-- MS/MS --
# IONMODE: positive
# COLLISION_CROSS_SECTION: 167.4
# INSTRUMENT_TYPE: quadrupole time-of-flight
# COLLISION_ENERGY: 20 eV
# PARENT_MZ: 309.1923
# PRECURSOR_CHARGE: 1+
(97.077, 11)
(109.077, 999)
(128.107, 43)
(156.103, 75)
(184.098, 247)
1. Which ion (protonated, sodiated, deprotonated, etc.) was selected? [M+H]+
2. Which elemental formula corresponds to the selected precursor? C15H25N4O3+
3. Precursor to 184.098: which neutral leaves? C6H11N3
4. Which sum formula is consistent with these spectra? C15H24N4O3
5. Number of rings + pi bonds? 6
6. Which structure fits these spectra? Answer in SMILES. COC1CCCCN(CC(=O)NCc2cnn(C)c2C)C1=O
7. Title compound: N-[(1,5-dimethyl-1H-pyrazol-4-yl)methyl]-2-(3-methoxy-2-oxoazepan-1-yl)acetamide
